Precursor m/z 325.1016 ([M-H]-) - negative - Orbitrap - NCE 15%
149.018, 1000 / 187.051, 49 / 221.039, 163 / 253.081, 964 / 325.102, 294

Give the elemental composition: C18H18N2O2S. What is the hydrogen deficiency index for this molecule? 11. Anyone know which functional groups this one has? carboxylic acid; thioether; benzene ring; imidazole. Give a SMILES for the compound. c12ccccc1n(CCC(=O)O)c(SCCc1ccccc1)n2.
